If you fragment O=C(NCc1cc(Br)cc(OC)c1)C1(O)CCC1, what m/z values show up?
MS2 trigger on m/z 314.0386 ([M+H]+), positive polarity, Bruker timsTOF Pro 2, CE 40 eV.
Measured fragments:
89.039:3[C7H5+] 90.047:5[C7H6+] 91.054:9[C7H7+] 92.062:6[C7H8+] 120.057:5[C8H8O+] 168.965:16[C7H6Br+] 198.976:100[C8H8BrO+]
Ion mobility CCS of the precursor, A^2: 166.9
